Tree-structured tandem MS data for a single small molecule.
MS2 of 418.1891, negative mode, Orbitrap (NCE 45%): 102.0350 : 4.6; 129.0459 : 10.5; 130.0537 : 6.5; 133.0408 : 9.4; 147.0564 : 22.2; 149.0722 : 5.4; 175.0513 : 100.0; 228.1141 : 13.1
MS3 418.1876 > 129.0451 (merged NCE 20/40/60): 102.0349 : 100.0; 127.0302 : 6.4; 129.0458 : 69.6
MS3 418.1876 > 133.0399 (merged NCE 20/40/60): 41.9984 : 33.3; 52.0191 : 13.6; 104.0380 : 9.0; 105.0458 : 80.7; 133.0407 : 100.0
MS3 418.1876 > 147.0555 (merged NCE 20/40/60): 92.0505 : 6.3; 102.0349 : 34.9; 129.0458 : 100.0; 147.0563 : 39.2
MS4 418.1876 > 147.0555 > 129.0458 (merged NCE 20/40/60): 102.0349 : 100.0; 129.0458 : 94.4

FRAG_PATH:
C23H24N5O3- -(C15H19N3O3)-> C8H5N2-
C23H24N5O3- -(C16H19N3O2)-> C7H5N2O-
C23H24N5O3- -(C15H17N3O2)-> C8H7N2O- -(H2O)-> C8H5N2-
adduct: [M-H]-
formula: C23H25N5O3
name: N-(4-ACETAMIDOPHENYL)-2-[3-(PIPERIDINE-1-CARBONYL)-1H-INDAZOL-1-YL]ACETAMIDE
smiles: CC(=O)Nc1ccc(NC(=O)Cn2nc(C(=O)N3CCCCC3)c3ccccc32)cc1
